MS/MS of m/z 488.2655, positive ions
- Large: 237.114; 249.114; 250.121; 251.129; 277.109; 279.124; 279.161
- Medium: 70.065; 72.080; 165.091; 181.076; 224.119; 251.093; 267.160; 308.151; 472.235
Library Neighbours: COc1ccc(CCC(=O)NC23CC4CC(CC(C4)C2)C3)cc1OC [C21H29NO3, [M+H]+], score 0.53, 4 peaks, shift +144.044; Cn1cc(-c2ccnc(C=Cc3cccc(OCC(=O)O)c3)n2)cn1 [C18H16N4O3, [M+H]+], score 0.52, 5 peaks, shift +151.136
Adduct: [M+H]+
Formula: C28H33N5O3
Smiles: CCN(CC)c1ncnc2c(-c3ccccc3)cn(CC(=O)NCCc3ccc(OC)c(OC)c3)c12
Instrument: Orbitrap ID-X
Collision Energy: NCE 60%
